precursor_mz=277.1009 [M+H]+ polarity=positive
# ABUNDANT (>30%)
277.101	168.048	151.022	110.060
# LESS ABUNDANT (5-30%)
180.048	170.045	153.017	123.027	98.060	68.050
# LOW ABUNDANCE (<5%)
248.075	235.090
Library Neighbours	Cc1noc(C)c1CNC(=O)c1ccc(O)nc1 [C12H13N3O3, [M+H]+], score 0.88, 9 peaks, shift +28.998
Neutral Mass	276.0932
Formula	C14H16N2O2S
Fragments	168.048 C8H10NOS+; 151.022 C8H7OS+; 123.027 C7H7S+; 110.060 C6H8NO+; 98.060 C5H8NO+
Smiles	Cc1noc(C)c1CNC(=O)c1sccc1C1CC1
Name	3-cyclopropyl-N-[(3,5-dimethyl-1,2-oxazol-4-yl)methyl]thiophene-2-carboxamide
Instrument	Bruker timsTOF Pro 2
Collision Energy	20 eV
Ccs	165.6
